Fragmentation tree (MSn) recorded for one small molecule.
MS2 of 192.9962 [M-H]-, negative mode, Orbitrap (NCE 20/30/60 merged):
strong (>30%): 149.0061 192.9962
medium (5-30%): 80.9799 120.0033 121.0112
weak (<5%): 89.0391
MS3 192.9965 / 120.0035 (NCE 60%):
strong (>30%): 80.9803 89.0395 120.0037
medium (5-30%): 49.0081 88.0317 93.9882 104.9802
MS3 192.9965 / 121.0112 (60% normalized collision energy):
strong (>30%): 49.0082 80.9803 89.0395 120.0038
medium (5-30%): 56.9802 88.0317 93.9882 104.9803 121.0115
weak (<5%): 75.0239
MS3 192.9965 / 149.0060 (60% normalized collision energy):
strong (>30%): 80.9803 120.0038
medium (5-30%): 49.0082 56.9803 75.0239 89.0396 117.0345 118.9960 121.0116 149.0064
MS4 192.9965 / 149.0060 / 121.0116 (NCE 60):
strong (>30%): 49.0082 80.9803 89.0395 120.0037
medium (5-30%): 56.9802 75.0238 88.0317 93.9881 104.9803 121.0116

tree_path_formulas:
C9H5O3S-, minus C2HO3 gives C7H4S-
C9H5O3S-, minus C2O3 gives C7H5S-
C9H5O3S-, minus CO2 gives C8H5OS-, minus CO gives C7H5S-
{"formula": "C9H6O3S", "smiles": "O=C(O)c1cc(O)c2sccc2c1"}
